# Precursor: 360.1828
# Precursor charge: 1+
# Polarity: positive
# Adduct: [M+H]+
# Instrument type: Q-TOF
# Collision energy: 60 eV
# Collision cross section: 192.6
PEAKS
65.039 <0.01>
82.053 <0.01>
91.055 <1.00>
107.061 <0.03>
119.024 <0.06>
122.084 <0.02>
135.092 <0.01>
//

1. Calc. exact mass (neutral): 359.1746
2. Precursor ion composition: C21H22N5O+
3. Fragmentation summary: 119.024 C6H3N2O+, 91.055 C7H7+
4. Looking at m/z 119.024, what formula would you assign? C6H3N2O+
5. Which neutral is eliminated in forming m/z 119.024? C15H19N3
6. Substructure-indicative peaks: 91.055 = benzyl/tropylium
7. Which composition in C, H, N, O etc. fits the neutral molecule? C21H21N5O
8. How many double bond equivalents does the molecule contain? 14
9. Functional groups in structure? amide; nitrile; benzene ring; imidazole
10. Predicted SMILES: CC1(C)CN(C(=O)c2ccc(C#N)[nH]2)C1c1nccn1Cc1ccccc1
11. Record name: 5-[2-(1-benzyl-1H-imidazol-2-yl)-3,3-dimethylazetidine-1-carbonyl]-1H-pyrrole-2-carbonitrile
